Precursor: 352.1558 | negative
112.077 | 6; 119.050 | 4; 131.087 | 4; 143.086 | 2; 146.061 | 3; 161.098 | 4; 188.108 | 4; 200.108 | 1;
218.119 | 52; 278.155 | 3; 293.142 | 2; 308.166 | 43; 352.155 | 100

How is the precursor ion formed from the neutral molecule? [M-H]-
What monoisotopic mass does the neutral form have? 353.1627
Formulas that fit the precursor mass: C21H23NO4 (+1.0 ppm), C18H24FNO5 (-2.2 ppm), C11H21F6N5O (-5.5 ppm), C11H24ClF4N5O (+7.2 ppm), C19H22F3NO2 (+8.0 ppm); 49 CHNOPSFCl formulas within 10 ppm
Candidate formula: C21H23NO4
Determine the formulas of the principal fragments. 308.166 C20H22NO2-, 218.119 C13H16NO2-, 188.108 C12H14NO-, 161.098 C11H13O-, 112.077 C6H10NO-
What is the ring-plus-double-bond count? 11
In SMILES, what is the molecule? CN(Cc1ccc(C(=O)O)cc1)C(=O)C1CCCOC1c1ccccc1
Instrument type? Bruker timsTOF Pro 2
Energy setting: 20/40/60 eV combined
CCS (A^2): 194.7
